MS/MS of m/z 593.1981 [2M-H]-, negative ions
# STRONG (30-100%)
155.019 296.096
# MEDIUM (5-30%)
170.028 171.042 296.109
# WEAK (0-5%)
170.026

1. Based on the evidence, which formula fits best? C14H19NO4S
2. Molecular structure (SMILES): Cc1ccc(S(=O)(=O)NC2(C(=O)O)CCCCC2)cc1
3. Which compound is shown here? 1-(4-methylbenzenesulfonamido)cyclohexane-1-carboxylic acid
4. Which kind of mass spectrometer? Bruker timsTOF Pro 2
5. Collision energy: 40 eV
6. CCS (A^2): 227.3
